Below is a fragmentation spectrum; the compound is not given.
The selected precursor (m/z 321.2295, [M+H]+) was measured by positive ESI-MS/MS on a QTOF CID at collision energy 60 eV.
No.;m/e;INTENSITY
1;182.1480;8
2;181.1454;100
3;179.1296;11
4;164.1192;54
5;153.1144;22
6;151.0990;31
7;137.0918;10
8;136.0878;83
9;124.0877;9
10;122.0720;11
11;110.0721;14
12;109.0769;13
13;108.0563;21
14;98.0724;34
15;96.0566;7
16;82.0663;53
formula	C17H28N4O2
smiles	CCC1OCCCC1C(=O)N1CCC(c2nncn2CC)CC1
name	4-(4-ethyl-4H-1,2,4-triazol-3-yl)-1-(2-ethyloxane-3-carbonyl)piperidine
